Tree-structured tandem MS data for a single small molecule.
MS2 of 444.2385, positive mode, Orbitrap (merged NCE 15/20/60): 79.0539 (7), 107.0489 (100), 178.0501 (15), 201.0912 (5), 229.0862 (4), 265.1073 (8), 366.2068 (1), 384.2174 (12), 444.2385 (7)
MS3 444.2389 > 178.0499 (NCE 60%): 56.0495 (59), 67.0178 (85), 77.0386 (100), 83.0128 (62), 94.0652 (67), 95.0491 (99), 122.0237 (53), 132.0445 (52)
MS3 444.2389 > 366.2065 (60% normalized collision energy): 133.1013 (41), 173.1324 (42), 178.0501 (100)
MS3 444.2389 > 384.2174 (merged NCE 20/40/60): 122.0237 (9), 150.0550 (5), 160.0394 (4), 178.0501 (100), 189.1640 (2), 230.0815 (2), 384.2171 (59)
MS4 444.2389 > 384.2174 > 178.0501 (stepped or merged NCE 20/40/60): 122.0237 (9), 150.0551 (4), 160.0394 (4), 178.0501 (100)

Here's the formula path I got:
C25H34NO6+ -(C16H26O3)-> C9H8NO3+
C25H34NO6+ -(C2H6O3)-> C23H28NO3+
C25H34NO6+ -(C2H4O2)-> C23H30NO4+ -(C14H22O)-> C9H8NO3+
What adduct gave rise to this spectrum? [M+H]+. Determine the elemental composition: C25H33NO6. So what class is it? Isoindoles. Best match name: Stachyin A. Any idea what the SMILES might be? CC(=O)OC1CC2(C)C(CCC(C)C23Cc2c(O)cc4c(c2O3)CNC4=O)C(C)(C)C1O.
